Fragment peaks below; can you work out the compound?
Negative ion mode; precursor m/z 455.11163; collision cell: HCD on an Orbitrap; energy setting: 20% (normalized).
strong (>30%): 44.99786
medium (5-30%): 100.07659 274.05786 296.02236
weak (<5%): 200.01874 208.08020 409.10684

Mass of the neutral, [M+HCOO]- basis: 455.11163 - 44.9982 = 410.1134 Da
112 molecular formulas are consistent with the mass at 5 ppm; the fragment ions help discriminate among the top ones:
C19H23FN2O3S2 0.0 ppm, 100%
C15H20ClN8O2P -0.3 ppm, 100%
C17H17F3N6OS -0.6 ppm, 100%
C16H20Cl2N8O -0.7 ppm, 99%
C22H14N6O3 +1.7 ppm, 99%
Fragment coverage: C19H23FN2O3S2 equals C15H20ClN8O2P. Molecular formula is C19H23FN2O3S2 (0.0 ppm, RDBE 9).
Annotated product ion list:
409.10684 C19H22FN2O3S2-, loss of formic acid from the adduct (CH2O2)
296.02236 C13H11FNO2S2-, loss of C7H13NO3
274.05786 C11H16NO3S2-, loss of C9H8FNO2
100.07659 C5H10NO-, loss of C15H14FNO4S2
Substructures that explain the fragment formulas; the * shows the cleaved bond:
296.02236 *Cc1ccc(S(=O)(=O)N2CCc3cc(F)ccc32)s1
274.05786 *S(=O)(=O)c1ccc(CCNC(=O)C(C)(C)C)s1
100.07659 *NC(=O)C(C)(C)C
Compound: N-(2-{5-[(5-fluoro-2,3-dihydro-1H-indol-1-yl)sulfonyl]thiophen-2-yl}ethyl)-2,2-dimethylpropanamide. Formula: C19H23FN2O3S2. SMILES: CC(C)(C)C(=O)NCCc1ccc(S(=O)(=O)N2CCc3cc(F)ccc32)s1.
